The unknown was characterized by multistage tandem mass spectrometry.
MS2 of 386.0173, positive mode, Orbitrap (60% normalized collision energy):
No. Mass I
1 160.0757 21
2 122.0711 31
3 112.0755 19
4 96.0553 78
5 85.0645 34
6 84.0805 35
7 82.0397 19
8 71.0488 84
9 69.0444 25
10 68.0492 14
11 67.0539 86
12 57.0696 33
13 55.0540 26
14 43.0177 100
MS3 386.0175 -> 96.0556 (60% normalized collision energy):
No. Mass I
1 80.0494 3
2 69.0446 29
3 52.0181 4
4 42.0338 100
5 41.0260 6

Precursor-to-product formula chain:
C14H17BrN3O3S+ -(C10H11BrO3S)-> C4H6N3+
Precursor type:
[M+H]+
Give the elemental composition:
C14H16BrN3O3S
Please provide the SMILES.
C(C1CCCO1)n1cc(NS(=O)(=O)c2cccc(Br)c2)cn1
